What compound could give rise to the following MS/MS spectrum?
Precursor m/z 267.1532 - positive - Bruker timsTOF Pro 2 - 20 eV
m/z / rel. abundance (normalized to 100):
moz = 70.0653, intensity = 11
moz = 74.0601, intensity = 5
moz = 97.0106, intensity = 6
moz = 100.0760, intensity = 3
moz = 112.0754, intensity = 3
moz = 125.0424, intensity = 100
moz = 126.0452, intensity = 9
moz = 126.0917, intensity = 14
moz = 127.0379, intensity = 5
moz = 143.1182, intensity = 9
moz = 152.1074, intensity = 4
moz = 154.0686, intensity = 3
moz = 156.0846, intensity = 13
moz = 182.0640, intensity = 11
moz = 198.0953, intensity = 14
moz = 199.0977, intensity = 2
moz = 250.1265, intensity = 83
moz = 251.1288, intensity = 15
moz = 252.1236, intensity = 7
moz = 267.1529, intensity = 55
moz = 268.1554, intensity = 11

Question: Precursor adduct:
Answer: [M+H]+
Question: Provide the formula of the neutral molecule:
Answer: C14H22N2OS
Question: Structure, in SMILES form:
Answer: CC(Cc1cccs1)N(C)C(=O)CC1(N)CCC1
